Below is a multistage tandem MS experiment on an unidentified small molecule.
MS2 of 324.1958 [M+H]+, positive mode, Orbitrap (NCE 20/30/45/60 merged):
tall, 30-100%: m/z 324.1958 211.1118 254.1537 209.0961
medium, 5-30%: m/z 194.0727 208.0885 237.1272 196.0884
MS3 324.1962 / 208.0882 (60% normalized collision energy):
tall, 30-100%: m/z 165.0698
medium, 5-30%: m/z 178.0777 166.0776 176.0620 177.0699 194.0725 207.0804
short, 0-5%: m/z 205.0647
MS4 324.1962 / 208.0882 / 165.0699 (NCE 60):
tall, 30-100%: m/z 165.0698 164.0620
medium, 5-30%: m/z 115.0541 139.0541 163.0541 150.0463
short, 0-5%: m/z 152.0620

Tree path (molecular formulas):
C21H26NO2+, minus C6H14NO gives C15H12O+, minus C2H3O gives C13H9+
{"formula": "C21H25NO2", "smiles": "C(C)CC(=O)N1CCc2c(-c3ccc(OC)cc3)cccc2C1C", "name": "1-[5-(4-METHOXYPHENYL)-1-METHYL-1,2,3,4-TETRAHYDROISOQUINOLIN-2-YL]BUTAN-1-ONE"}
